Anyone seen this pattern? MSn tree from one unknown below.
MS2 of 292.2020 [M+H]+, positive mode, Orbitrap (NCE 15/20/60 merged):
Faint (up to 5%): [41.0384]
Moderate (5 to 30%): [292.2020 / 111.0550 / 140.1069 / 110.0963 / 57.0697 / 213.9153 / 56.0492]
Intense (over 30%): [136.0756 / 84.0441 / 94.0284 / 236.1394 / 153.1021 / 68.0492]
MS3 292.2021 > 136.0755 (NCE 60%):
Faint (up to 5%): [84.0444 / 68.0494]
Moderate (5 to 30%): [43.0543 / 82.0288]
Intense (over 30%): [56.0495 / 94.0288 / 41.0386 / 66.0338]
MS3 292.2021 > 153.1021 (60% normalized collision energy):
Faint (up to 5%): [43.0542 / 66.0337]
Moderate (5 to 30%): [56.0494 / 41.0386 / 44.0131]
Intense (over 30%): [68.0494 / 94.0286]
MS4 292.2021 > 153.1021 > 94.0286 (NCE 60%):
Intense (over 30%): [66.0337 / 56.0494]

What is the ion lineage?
C16H26N3O2+ -(C8H16N2O)-> C8H10NO+
C16H26N3O2+ -(C8H13NO)-> C8H13N2O+ -(C3H9N)-> C5H4NO+
{"formula": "C16H25N3O2", "smiles": "CC(C)n1cccc1C(=O)NC1CC(=O)N(C(C)(C)C)C1"}
